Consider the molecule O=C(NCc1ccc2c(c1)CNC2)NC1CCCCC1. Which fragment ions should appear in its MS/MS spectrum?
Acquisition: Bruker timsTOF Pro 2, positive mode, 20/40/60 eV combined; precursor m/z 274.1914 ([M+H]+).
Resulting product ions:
strong (>30%): 105.0703 132.0813 274.1925
medium (5-30%): 79.0547 117.0578 120.0814 149.1078 175.0872
